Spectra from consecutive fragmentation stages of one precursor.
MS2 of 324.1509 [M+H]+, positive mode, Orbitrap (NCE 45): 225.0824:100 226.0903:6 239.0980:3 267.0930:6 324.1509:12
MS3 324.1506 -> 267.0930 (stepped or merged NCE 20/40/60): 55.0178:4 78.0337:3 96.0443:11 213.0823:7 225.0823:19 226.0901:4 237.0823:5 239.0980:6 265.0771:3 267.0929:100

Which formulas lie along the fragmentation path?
C19H19FN3O+ -(C3H7N)-> C16H12FN2O+
Q: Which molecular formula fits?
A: C19H18FN3O
Q: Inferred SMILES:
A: O=C(CCc1c(-c2ccc(F)cc2)nc2ccccn12)NC1CC1
